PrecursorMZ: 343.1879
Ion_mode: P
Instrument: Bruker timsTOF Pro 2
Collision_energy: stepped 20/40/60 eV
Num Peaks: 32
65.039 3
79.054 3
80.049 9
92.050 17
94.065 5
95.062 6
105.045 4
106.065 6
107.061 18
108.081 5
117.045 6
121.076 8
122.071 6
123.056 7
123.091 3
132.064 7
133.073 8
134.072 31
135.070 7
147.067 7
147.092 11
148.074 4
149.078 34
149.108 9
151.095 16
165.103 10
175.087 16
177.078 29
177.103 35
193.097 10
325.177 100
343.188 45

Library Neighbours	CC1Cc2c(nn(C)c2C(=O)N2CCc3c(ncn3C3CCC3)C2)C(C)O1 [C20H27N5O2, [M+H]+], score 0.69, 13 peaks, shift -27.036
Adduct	[M+H]+
Neutral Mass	342.1804
Formula	C17H22N6O2
Fragments	325.177 C17H21N6O+, 177.103 C10H13N2O+, 177.078 C8H9N4O+, 175.087 C10H11N2O+, 147.092 C9H11N2+, 134.072 C7H8N3+, 107.061 C6H7N2+, 92.050 C6H6N+
Rdbe	10
Smiles	CC1Cc2c(nn(C)c2C(=O)N2CCc3cnc(N)nc3C2)C(C)O1
